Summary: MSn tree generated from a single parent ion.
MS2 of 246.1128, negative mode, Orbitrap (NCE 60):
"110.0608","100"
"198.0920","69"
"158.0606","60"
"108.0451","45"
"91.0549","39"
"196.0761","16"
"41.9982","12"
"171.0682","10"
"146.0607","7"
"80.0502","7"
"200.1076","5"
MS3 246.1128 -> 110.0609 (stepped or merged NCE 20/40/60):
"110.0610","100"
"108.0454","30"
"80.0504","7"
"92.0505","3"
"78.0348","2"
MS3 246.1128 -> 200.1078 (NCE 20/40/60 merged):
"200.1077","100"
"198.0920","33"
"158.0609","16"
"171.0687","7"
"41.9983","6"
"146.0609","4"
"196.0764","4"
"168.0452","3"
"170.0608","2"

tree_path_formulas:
C14H16NO3- -(C8H8O2)-> C6H8NO-
C14H16NO3- -(CH2O2)-> C13H14NO-
Adduct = [M-H]-
Formula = C14H17NO3
Smiles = Cc1cccc(C(=O)N2CCCCC2C(=O)O)c1
Name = 1-(3-METHYLBENZOYL)PIPERIDINE-2-CARBOXYLIC ACID
